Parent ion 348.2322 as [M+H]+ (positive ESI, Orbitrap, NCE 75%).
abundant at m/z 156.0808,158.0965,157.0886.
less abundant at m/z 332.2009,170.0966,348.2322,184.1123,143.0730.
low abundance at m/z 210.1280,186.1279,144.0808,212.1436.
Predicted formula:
C24H29NO
Best-matching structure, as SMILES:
CC12CCC(=O)C=C1CCC1C2CCC2(C)C(c3cccnc3)=CCC12
